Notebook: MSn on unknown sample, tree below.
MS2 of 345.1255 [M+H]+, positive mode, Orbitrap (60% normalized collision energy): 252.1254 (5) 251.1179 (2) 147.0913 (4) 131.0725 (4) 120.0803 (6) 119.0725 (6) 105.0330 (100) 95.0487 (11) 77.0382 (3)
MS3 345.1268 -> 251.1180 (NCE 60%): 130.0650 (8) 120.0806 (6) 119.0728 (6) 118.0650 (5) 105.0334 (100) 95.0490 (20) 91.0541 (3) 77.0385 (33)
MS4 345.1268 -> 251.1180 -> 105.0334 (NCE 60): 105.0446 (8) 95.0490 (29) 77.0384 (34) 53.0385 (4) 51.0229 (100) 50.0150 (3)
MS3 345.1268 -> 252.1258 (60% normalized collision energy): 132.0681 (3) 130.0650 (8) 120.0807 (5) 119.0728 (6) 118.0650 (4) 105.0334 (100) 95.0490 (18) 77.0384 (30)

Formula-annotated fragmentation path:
C18H21N2O3S+ -(C2H6O2S)-> C16H15N2O+ -(C9H10N2)-> C7H5O+
C18H21N2O3S+ -(C2H5O2S)-> C16H16N2O+
What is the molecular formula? C18H20N2O3S
Deduced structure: CCS(=O)(=O)Nc1ccc2c(c1)CN(C(=O)c1ccccc1)CC2
